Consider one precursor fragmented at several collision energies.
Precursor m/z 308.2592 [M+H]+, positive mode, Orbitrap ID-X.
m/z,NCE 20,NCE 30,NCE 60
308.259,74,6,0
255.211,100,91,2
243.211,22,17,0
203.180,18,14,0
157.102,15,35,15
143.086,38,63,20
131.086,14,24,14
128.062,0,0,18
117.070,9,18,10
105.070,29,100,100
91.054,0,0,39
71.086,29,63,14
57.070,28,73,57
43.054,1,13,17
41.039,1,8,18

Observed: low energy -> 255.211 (C19H27+) base peak; high energy -> 105.070 (C8H9+) base peak.
FORMULA: C19H33NO2
CLASS: Organonitrogen compounds / Amines
SMILES: CCCCCCCCc1ccc(CCC(N)(CO)CO)cc1
NAME: Fingolimod
